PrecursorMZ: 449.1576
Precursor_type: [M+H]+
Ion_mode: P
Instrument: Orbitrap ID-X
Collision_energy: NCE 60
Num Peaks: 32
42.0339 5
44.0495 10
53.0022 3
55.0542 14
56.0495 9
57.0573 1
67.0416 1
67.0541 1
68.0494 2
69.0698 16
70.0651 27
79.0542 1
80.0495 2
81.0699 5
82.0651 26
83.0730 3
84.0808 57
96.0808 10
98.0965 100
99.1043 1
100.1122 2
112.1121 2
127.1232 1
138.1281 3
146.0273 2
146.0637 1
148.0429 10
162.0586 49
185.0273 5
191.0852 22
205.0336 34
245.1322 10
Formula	C17H23F3N6O3S
Smiles	C1CCCN(S(=O)(=O)N2CCC(COc3ccc4nnc(C(F)(F)F)n4n3)C2)CC1
Name	1-{[3-({[3-(trifluoromethyl)-[1,2,4]triazolo[4,3-b]pyridazin-6-yl]oxy}methyl)pyrrolidin-1-yl]sulfonyl}azepane
